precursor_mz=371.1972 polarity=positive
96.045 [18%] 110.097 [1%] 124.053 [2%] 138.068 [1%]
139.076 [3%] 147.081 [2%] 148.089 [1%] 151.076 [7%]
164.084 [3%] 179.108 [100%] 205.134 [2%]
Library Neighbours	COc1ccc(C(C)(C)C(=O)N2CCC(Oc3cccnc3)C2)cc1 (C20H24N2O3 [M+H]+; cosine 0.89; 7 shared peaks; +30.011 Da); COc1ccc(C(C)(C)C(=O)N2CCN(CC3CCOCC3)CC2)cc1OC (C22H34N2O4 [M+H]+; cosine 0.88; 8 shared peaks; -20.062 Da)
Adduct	[M+H]+
Formula	C21H26N2O4
Precursor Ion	C21H27N2O4+
Fragments	179.108 C11H15O2+, 164.084 C10H12O2+, 139.076 C8H11O2+, 96.045 C5H6NO+
Groups	amide, methoxy, benzene ring, pyridine, pyrrolidine
Smiles	n1cccc(OC2CCN(C(=O)C(C)(C)c3ccc(OC)c(OC)c3)C2)c1
Instrument	Bruker timsTOF Pro 2
Collision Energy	40 eV
Ccs	183.2
